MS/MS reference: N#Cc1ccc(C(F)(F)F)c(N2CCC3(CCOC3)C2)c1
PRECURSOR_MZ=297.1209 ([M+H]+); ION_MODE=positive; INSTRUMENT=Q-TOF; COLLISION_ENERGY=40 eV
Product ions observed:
{"ms2": [[179.042,999],[152.031,197,"C8H4F2N+"],[159.036,168,"C9H4FN2+"],[199.048,121,"C9H6F3N2+"]]}
